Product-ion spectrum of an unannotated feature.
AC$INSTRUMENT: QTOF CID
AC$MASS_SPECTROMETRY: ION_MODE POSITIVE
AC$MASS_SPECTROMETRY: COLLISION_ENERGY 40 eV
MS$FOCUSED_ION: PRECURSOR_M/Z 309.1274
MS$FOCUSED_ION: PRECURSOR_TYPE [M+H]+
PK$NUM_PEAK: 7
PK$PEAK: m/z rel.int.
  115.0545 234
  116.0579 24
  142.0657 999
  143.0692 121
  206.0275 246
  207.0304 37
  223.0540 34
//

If [M+H]+ is correct, the neutral compound is 309.1274 - 1.0073 = 308.1201 Da.
41 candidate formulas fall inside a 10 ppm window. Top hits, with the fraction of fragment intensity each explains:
C13H14F2N6O +1.3 ppm, 98%
C15H20N2O3S +2.1 ppm, 98%
C16H13FN6 +5.0 ppm, 89%
C8H17FN8O2S +7.1 ppm, 98%
Explained-intensity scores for C15H20N2O3S and C13H14F2N6O are indistinguishable; the molecular formula is C15H20N2O3S (+2.1 ppm, RDBE 7).
Candidate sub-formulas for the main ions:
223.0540 C10H11N2O2S+, loss of C5H10O
206.0275 C10H8NO2S+, loss of C5H13NO
142.0657 C10H8N+, loss of C5H13NO3S
Taken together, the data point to c1(C)ccc2cccc(S(=O)(=O)NC(CC)CCO)c2n1 (C15H20N2O3S).
